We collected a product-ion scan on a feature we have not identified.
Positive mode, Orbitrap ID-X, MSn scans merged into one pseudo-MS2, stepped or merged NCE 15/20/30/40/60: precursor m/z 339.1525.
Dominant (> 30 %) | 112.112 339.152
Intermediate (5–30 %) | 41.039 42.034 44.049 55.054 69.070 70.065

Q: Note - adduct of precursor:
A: [M+H]+
Q: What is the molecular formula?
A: C20H22N2OS
Q: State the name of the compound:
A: 10-[(4-methyl-1-piperidinyl)acetyl]-10H-phenothiazine
Q: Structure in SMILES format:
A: CC1CCN(CC(=O)N2c3ccccc3Sc3ccccc32)CC1
